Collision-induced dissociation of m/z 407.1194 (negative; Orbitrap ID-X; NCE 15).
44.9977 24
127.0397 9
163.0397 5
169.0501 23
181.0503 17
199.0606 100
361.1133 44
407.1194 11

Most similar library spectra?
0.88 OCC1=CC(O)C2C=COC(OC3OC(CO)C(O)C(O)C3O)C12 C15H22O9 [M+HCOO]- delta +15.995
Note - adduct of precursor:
[M+HCOO]-
Assigned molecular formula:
C15H22O10
Give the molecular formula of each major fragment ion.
361.1133 C15H21O10-, 199.0606 C9H11O5-, 44.9977 CHO2-
Can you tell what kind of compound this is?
Carbohydrates and carbohydrate conjugates
Which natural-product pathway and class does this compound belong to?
Terpenoids / Monoterpenoids / Iridoids monoterpenoids
Predicted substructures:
alcohol; glycoside; epoxide
SMILES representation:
C12C=COC(OC3OC(CO)C(O)C(O)C3O)C1C1(CO)OC1C2O
Any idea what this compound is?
Catalpol
Which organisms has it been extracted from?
Rehmannia glutinosa, Argylia radiata and others
